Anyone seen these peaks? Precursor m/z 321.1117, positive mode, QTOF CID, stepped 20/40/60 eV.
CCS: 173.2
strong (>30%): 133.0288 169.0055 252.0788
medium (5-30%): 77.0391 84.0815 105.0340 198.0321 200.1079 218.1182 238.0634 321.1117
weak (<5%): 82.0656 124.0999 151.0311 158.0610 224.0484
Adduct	[M+H]+
Formula	C15H17ClN4O2
Smiles	O=C(O)c1cccc(CN2CCCC(n3ccnn3)C2)c1Cl
Name	2-chloro-3-{[3-(1H-1,2,3-triazol-1-yl)piperidin-1-yl]methyl}benzoic acid
